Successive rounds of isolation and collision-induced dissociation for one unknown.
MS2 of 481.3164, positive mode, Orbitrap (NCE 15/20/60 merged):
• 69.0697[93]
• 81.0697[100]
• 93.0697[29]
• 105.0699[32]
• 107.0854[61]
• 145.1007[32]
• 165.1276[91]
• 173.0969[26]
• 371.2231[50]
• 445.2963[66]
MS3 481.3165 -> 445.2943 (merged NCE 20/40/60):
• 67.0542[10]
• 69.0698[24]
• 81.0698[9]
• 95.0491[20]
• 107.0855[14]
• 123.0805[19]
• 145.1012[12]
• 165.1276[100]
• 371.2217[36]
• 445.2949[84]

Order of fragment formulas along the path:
C27H45O7+ -(H4O2)-> C27H41O5+
Adduct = [M+H]+
Formula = C27H44O7
Class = Bile acids, alcohols and derivatives
Np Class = Terpenoids > Steroids
Smiles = CC(C)(O)CCC(O)C(C)(O)C1CCC2(O)C3=CC(=O)C4CC(O)C(O)CC4(C)C3CCC12C
Name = 20-HYDROXYECDYSONE
Reported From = Rhaponticum carthamoides, Ajuga reptans, Rhaponticum integrifolium, Spinacia oleracea and others
